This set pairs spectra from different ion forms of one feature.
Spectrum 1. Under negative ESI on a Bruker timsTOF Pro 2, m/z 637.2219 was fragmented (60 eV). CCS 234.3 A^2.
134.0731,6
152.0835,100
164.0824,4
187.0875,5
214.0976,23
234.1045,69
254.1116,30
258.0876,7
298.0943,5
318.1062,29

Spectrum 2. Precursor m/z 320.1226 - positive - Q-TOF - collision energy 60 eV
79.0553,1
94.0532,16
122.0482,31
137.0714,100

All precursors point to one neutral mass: 319.1146 from 637.2219 as [2M-H]-, 319.1153 from 320.1226 as [M+H]+.
{"formula": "C13H16F3N3O3", "fragments": "from the [M+H]+ precursor, 137.0714 C7H9N2O+", "smiles": "CC(C)c1cc(C(=O)N2CC(C(=O)O)C(C(F)(F)F)C2)n[nH]1"}
